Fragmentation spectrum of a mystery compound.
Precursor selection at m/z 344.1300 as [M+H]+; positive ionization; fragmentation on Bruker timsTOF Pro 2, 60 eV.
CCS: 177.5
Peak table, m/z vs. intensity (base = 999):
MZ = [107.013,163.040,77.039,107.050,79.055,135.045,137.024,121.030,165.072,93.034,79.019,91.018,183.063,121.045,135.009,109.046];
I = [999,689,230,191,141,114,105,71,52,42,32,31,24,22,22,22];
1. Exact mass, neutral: 343.1220
2. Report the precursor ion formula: C19H19FNO4+
3. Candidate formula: C19H18FNO4
4. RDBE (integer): 11
5. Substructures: amide; benzene ring; morpholine; aryl fluoride
6. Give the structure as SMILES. C1(c2cccc(F)c2)CN(C(=O)c2cccc3c2OCCO3)CCO1
